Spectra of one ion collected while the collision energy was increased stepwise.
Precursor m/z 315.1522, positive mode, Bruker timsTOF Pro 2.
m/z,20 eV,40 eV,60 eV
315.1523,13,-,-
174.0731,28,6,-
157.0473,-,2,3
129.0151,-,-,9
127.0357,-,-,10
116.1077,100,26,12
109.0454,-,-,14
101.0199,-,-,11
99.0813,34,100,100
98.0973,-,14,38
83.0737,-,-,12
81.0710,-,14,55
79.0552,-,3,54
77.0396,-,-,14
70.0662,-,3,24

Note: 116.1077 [C6H14NO+] is the top peak at low CE, replaced by 99.0813 [C6H11O+] once the energy is high.
Question: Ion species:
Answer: [M+H]+
Question: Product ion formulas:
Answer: 174.0731 C8H10F2NO+; 116.1077 C6H14NO+; 101.0199 C5H3F2+; 99.0813 C6H11O+; 98.0973 C6H12N+; 83.0737 C5H9N+; 81.0710 C6H9+; 70.0662 C4H8N+
Question: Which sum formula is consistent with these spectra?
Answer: C15H20F2N2O3
Question: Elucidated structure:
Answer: CC(NC(=O)NCCOc1ccc(F)cc1F)C1CCCO1
